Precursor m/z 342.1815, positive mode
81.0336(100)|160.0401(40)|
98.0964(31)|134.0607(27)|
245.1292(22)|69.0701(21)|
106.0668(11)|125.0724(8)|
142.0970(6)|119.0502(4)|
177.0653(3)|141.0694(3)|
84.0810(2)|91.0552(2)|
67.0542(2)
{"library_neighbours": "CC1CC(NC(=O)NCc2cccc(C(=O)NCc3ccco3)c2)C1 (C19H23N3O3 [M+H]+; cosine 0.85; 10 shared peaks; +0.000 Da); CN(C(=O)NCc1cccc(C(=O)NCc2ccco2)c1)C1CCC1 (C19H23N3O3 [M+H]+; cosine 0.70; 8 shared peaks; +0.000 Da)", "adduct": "[M+H]+", "formula": "C19H23N3O3", "fragments": "245.1292 C14H17N2O2+; 160.0401 C9H6NO2+; 134.0607 C8H8NO+; 125.0724 C6H9N2O+; 119.0502 C8H7O+; 106.0668 C7H8N+; 81.0336 C5H5O+; 69.0701 C5H9+", "diagnostic_ions": "91.0552 = benzyl/tropylium", "groups": "amide, urea, benzene ring, furan", "name": "3-({[(cyclobutylmethyl)carbamoyl]amino}methyl)-N-[(furan-2-yl)methyl]benzamide", "smiles": "O=C(NCc1cccc(C(=O)NCc2ccco2)c1)NCC1CCC1", "instrument": "Bruker timsTOF Pro 2", "collision_energy": "40 eV", "ccs": "188.8"}
